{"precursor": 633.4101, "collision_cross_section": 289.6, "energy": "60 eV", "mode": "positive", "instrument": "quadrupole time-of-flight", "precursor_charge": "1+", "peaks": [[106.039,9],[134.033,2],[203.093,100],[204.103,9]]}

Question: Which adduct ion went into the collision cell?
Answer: [2M+H]+
Question: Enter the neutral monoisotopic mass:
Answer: 316.2012
Question: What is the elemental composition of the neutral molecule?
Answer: C16H24N6O
Question: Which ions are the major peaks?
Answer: 203.093 C10H11N4O+
Question: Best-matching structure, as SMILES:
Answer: CC(C)c1nnc2ccc(NC(=O)N3CCCCC3CN)cn12
